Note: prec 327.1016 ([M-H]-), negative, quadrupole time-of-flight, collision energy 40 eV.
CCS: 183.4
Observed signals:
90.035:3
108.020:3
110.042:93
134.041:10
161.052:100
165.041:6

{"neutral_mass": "328.1084", "precursor_ion": "C15H12FN6O2-", "fragments": "165.041 C6H5N4O2-, 161.052 C9H6FN2-, 108.020 C4H2N3O-", "formula": "C15H13FN6O2", "rdbe": "12", "groups": "amide, benzene ring, pyrazole, aryl fluoride", "smiles": "O=C(CNC(=O)c1ccn(-c2cccc(F)c2)n1)Nc1cn[nH]c1"}
